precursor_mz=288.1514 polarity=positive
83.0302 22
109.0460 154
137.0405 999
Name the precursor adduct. [M+H]+
Uncharged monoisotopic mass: 287.1434
Anyone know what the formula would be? C16H18FN3O
Structural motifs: amide; benzene ring; piperidine; pyrazole; aryl fluoride
SMILES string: Cc1ccc(F)c(C(=O)N2CCC(c3cn[nH]c3)CC2)c1
Compound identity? 1-(2-fluoro-5-methylbenzoyl)-4-(1H-pyrazol-4-yl)piperidine
Which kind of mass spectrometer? Bruker timsTOF Pro 2
Which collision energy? 40 eV
Collision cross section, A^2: 170.1
